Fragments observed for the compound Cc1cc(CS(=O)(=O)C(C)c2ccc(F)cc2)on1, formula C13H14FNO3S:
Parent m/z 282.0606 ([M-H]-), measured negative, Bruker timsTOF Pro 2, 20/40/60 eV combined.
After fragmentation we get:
mid (5 to 30%): 63.963 [O2S-], 94.028 [C5H4NO-], 95.036, 95.042, 96.009
high (over 30%): 158.997, 159.000 [C5H5NO3S-]
Ion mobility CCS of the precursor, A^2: 158.7
